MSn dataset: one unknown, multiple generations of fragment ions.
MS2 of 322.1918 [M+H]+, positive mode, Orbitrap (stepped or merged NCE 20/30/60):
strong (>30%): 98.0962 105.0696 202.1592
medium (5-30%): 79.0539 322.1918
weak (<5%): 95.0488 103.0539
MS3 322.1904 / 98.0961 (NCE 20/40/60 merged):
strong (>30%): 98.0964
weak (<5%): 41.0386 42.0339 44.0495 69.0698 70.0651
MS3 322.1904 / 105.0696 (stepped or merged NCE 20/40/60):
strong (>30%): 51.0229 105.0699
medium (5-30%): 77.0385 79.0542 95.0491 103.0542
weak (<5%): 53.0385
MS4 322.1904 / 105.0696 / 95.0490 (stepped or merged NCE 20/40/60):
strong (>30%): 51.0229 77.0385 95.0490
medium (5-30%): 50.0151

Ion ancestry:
C20H24N3O+, minus C14H12N2O gives C6H12N+
C20H24N3O+, minus C12H15N3O gives C8H9+
FORMULA: C20H23N3O
NAME: 2-{[1-(1-phenylethyl)piperidin-4-yl]methoxy}pyridine-4-carbonitrile
SMILES: CC(c1ccccc1)N1CCC(COc2cc(C#N)ccn2)CC1
